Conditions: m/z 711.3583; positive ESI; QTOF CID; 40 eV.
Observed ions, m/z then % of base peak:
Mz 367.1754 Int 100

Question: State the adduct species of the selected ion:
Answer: [2M+Na]+
Question: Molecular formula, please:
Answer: C18H24N4O3
Question: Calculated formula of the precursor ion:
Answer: C36H48N8NaO6+
